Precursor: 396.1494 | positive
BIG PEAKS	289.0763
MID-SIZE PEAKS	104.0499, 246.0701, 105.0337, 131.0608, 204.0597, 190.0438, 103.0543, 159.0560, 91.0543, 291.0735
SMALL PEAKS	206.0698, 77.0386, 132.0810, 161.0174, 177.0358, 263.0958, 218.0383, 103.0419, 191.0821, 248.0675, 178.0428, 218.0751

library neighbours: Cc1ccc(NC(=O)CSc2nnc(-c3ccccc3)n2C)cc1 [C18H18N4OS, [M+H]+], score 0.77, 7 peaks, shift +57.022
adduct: [M+H]+
neutral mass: 395.1416
formula: C20H21N5O2S
groups: amide; imide; urea; thioether; benzene ring
smiles: N(Cc1ccccc1)C(=O)NC(=O)CSc1nnc(-c2ccccc2)n1CC
instrument: Bruker timsTOF Pro 2
collision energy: 20/40/60 eV combined
ccs: 199.2
